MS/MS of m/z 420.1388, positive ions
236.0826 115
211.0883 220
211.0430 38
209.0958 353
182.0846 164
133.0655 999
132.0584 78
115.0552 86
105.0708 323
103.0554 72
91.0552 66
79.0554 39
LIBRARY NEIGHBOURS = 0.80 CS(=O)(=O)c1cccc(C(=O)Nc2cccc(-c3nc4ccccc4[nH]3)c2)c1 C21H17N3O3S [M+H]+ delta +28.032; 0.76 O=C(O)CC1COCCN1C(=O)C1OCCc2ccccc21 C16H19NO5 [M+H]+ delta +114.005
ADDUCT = [M+H]+
FORMULA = C23H21N3O3S
PRECURSOR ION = C23H22N3O3S+
RDBE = 15
GROUPS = amide; sulfone; benzene ring; imidazole
SMILES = c1cc(S(C)(=O)=O)cc(C(=O)Nc2ccc(-c3nc4ccccc4[nH]3)cc2)c1CC
INSTRUMENT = Bruker timsTOF Pro 2
COLLISION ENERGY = 60 eV
CCS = 195.5
